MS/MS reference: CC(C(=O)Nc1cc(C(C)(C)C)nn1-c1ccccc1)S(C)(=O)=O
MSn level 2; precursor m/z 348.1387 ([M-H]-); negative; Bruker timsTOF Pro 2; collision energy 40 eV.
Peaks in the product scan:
63.9627 73 O2S-
73.9835 26
78.9866 609 CH3O2S-
91.9944 188
107.0181 999 C3H7O2S-
214.1347 37 C13H16N3-
268.1463 43 C16H18N3O-
